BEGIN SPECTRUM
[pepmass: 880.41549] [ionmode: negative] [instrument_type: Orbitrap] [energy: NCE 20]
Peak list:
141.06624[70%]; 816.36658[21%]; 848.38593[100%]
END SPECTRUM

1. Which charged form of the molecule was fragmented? [M-H]-
2. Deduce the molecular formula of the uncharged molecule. C49H55N9O7
3. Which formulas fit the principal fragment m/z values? 848.38593 C48H50N9O6-
4. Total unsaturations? 27
5. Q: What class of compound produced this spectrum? Amino acids, peptides, and analogues
6. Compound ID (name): Elbasvir
7. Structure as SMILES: c1c(-c2cnc(C3CCCN3C(=O)C(NC(=O)OC)C(C)C)[nH]2)ccc2c1cc1n2C(c2ccccc2)Oc2cc(-c3cnc(C4CCCN4C(=O)C(NC(=O)OC)C(C)C)[nH]3)ccc2-1
